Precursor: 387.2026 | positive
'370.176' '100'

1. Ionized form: [M+NH4]+
2. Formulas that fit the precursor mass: C20H23N3O4 (-0.2 ppm), C13H23N9O2S (-2.1 ppm), C15H26F3N3O2S (-2.7 ppm), C21H24FN3S (+3.5 ppm), C11H22F3N9S (+4.5 ppm); 32 CHNOPSFCl formulas within 5 ppm
3. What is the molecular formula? C20H23N3O4
4. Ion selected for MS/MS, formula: C20H27N4O4+
5. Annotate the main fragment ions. 370.176 C20H24N3O4+
6. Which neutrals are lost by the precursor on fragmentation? H3N (ammonia from the adduct) to 370.176
7. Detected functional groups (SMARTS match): imide; nitrile; urea; benzene ring
8. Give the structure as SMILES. C1CC2(NC(=O)N(CCCC3(C#N)CCOCC3)C2=O)c2ccccc2O1
9. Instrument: Orbitrap ID-X
10. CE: NCE 15%
